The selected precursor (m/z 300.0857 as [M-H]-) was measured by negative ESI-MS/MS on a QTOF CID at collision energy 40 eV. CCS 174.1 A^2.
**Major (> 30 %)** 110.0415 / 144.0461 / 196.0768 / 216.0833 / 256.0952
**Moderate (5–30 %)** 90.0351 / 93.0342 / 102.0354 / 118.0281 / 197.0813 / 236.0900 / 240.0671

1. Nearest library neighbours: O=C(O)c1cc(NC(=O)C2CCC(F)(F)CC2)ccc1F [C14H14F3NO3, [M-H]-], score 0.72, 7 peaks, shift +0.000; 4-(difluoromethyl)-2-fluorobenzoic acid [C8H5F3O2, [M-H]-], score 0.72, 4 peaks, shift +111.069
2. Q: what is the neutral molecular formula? C14H14F3NO3
3. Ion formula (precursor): C14H13F3NO3-
4. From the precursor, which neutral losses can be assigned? CO2 (carbon dioxide) to 256.0952
5. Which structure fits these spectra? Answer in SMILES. O=C(O)c1ccc(F)c(NC(=O)C2CCC(F)(F)CC2)c1
6. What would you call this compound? 3-(4,4-difluorocyclohexaneamido)-4-fluorobenzoic acid
